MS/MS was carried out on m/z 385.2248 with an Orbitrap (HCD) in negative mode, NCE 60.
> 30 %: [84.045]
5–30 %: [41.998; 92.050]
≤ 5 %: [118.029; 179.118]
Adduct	[M-H]-
Formula	C21H30N4O3
Precursor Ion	C21H29N4O3-
Groups	amide, lactam, urea, benzene ring, piperidine
Smiles	C1CN(C(=O)Nc2ccccc2)CCC1CN(C)C(=O)CCN1CCCC1=O
